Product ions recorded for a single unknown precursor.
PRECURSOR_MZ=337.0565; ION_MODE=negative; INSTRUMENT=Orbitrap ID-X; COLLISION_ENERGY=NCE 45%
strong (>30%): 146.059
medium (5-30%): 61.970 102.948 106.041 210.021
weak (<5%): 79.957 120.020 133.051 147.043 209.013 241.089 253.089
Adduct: [M-H]-
Formula: C14H12F2N4O2S
Groups: aniline nitrogen; sulfonamide; benzene ring; pyrazole; pyrimidine; aryl fluoride
Smiles: Cc1cc2ncc(NS(=O)(=O)Cc3cc(F)ccc3F)cn2n1
